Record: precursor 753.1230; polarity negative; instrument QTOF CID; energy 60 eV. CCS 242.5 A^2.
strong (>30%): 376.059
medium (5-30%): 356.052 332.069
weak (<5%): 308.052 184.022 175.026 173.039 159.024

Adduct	[2M-H]-
Formula	C14H14F3N3O4S
Precursor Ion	C28H27F6N6O8S2-
Smiles	Cc1nn(C)c(C)c1S(=O)(=O)Nc1ccc(C(=O)O)c(C(F)(F)F)c1
